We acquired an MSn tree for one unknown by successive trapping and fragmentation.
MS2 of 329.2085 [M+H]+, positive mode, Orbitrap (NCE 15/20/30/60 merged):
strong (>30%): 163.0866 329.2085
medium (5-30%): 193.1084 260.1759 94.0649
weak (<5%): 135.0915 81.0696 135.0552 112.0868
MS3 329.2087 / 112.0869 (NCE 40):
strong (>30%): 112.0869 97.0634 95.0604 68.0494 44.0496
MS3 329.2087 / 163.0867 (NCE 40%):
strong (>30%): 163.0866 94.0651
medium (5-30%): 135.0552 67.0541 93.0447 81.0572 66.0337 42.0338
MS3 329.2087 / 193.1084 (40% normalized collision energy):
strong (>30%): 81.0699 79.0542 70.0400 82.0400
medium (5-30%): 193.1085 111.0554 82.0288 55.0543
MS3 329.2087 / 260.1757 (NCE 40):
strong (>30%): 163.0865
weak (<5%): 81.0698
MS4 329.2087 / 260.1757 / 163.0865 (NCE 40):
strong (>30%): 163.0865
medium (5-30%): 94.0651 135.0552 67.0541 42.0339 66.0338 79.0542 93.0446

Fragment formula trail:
C17H25N6O+, minus C12H15N3O gives C5H10N3+
C17H25N6O+, minus C8H14N4 gives C9H11N2O+
C17H25N6O+, minus C8H12N2 gives C9H13N4O+
C17H25N6O+, minus C2H3N3 gives C15H22N3O+, minus C6H11N gives C9H11N2O+
- Molecular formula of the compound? C17H24N6O
- Top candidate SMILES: Cn1nc2c(c1C(=O)N1CCCC(Cn3ccnn3)C1)CCCC2
